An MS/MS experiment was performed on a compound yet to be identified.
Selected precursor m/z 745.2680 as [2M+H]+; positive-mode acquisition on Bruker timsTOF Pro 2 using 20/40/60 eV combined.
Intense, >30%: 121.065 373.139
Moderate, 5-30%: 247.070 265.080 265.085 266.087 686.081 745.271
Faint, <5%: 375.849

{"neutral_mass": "372.1321", "fragments": "373.139 C19H21N2O6+; 247.070 C12H11N2O4+; 121.065 C8H9O+", "formula": "C19H20N2O6", "rdbe": "11", "groups": "carboxylic acid; amide; lactam; methoxy; benzene ring; furan", "smiles": "O=C(O)c1ccc(CNC(=O)C2CC(=O)N(Cc3ccc(OC)cc3)C2)o1", "name": "5-[({1-[(4-methoxyphenyl)methyl]-5-oxopyrrolidin-3-yl}formamido)methyl]furan-2-carboxylic acid"}
